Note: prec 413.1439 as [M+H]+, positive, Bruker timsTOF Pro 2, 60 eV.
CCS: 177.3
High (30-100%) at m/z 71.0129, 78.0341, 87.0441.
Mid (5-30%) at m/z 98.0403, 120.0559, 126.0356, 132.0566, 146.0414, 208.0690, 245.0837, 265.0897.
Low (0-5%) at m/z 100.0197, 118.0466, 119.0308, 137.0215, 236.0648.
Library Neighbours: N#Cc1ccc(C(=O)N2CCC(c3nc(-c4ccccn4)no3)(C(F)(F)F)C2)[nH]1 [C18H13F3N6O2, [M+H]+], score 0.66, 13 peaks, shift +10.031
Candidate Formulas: C18H19F3N4O4 (+1.9 ppm), C18H22F2N4O3S (-3.5 ppm), C14H23F6N2O3P (+3.8 ppm); 190 CHNOPSFCl formulas within 10 ppm
Formula: C18H19F3N4O4
Smiles: O=C(CC1OCCCO1)N1CCC(c2nc(-c3ccccn3)no2)(C(F)(F)F)C1
